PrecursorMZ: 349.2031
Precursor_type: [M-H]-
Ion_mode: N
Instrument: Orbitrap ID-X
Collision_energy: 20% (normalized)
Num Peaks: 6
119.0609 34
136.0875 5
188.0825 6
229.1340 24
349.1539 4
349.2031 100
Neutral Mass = 350.2107
Candidate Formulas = C11H24F2N10O (+0.3 ppm), C21H26N4O (-0.8 ppm), C16H26F4N4 (+2.9 ppm), C14H23FN10 (+3.6 ppm); 13 CHNOPSFCl formulas within 5 ppm
Formula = C21H26N4O
Groups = urea, benzene ring, imidazole
Smiles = O=C(NC1CCc2nc[nH]c2C1)NC1C2CCC1Cc1ccccc1C2
